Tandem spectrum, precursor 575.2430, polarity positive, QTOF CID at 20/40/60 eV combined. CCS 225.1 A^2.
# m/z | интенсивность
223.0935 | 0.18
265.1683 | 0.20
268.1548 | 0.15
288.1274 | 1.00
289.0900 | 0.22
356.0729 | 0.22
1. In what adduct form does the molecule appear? [2M+H]+
2. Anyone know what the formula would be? C14H14FN5O
